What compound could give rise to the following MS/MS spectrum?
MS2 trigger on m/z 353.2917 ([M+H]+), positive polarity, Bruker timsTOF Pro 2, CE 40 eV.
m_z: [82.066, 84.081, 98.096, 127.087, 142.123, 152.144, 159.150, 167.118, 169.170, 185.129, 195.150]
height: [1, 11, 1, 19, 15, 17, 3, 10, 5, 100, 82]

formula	C19H36N4O2
smiles	O=C(NCC1CCN(CCO)CC1)NC1CCN(C2CCCC2)CC1
